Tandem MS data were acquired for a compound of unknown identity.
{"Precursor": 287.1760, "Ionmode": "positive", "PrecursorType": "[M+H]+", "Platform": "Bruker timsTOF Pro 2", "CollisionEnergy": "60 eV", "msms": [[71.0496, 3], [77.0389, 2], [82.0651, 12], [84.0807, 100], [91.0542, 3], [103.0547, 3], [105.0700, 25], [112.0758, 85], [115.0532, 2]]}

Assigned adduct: [M+H]+. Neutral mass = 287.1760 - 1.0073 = 286.1687 Da.
Accurate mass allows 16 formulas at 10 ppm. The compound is C17H22N2O2 (+2.1 ppm, 8 rings plus double bonds).
Sub-formulas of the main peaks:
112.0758 C6H10NO+, loss of C11H13NO
105.0700 C8H9+, loss of C9H14N2O2
103.0547 C8H7+, loss of C9H16N2O2
91.0542 C7H7+, loss of C10H16N2O2; benzyl/tropylium
84.0807 C5H10N+, loss of C12H13NO2; tetrahydropyridinium (piperidine type)
82.0651 C5H8N+, loss of C12H15NO2
71.0496 C4H7O+, loss of C13H16N2O
Pieces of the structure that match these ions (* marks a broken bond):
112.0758 *C1CCCC(=O)N1C
71.0496 *CCCC(*)=O
Top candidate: 1-methyl-6-(2,3,4,5-tetrahydro-1H-2-benzazepine-2-carbonyl)piperidin-2-one, C17H22N2O2, SMILES CN1C(=O)CCCC1C(=O)N1CCCc2ccccc2C1
